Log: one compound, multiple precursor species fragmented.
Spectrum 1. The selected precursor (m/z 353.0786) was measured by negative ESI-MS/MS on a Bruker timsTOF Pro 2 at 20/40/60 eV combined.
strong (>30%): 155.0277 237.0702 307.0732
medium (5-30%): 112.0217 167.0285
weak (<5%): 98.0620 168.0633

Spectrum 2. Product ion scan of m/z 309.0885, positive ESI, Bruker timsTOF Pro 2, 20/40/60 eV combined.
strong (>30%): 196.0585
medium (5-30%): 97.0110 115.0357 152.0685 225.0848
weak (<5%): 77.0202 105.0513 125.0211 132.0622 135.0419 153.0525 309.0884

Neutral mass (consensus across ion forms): 308.0804 from 353.0786 as [M+HCOO]-; 308.0812 from 309.0885 as [M+H]+
FORMULA	C12H15F3N2O2S
FRAGMENTS	from the [M+HCOO]- precursor, 307.0732 C12H14F3N2O2S-, 237.0702 C11H13N2O2S-, 167.0285 C7H7N2OS-
NAME	4-hydroxy-N-[(thiophen-2-yl)methyl]-4-(trifluoromethyl)piperidine-1-carboxamide
SMILES	O=C(NCc1cccs1)N1CCC(O)(C(F)(F)F)CC1
